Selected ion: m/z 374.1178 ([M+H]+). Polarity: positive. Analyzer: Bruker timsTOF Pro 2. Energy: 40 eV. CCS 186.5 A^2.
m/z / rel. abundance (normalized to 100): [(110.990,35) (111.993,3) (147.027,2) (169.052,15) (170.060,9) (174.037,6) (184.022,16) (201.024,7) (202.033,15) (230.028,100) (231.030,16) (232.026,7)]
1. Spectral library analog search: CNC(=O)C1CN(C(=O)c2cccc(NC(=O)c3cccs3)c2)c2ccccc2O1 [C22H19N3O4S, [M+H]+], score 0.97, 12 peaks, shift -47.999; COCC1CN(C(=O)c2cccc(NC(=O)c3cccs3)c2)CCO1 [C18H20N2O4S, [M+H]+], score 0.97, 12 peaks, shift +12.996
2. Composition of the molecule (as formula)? C18H19N3O4S
3. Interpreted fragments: 230.028 C12H8NO2S+, 202.033 C11H8NOS+, 184.022 C11H6NS+, 170.060 C11H8NO+, 110.990 C5H3OS+
4. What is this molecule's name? N-methyl-4-[3-(thiophene-2-amido)benzoyl]morpholine-2-carboxamide
5. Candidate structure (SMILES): CNC(=O)C1CN(C(=O)c2cccc(NC(=O)c3cccs3)c2)CCO1
